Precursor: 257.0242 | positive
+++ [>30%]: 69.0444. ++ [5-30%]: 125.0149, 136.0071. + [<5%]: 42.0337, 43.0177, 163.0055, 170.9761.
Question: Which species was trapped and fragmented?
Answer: [M+H]+
Question: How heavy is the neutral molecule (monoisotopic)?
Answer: 256.0170
Question: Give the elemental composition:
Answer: C11H10Cl2N2O
Question: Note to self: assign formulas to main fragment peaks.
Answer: 170.9761 C8H5Cl2+; 136.0071 C8H5Cl+; 125.0149 C7H6Cl+; 69.0444 C3H5N2+; 43.0177 C2H3O+
Question: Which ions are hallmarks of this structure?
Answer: 125.0149 = chlorobenzyl
Question: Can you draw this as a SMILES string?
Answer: OC(Cn1ccnc1)c1ccc(Cl)cc1Cl
Question: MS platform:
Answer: Orbitrap ID-X
Question: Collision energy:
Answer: 60% (normalized)
